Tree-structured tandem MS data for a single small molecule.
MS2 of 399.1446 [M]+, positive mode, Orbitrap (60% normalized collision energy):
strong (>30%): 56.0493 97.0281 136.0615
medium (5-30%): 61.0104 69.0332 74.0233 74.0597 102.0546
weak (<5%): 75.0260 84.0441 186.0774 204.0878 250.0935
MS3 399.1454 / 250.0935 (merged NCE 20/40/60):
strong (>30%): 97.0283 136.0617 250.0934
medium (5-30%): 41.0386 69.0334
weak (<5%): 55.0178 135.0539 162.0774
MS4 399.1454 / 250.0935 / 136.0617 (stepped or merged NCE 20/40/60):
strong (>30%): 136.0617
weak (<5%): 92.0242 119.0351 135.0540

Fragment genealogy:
C15H23N6O5S+, minus C5H11NO2S gives C10H12N5O3+, minus C5H6O3 gives C5H6N5+
Which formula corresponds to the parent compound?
C15H23N6O5S+
Assigned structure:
C(=O)(O)C(N)CC[S+](C)CC1OC(n2cnc3c(N)ncnc32)C(O)C1O
Compound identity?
S-adenosyl-L-methionine
Occurs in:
Homo sapiens, Arabidopsis thaliana
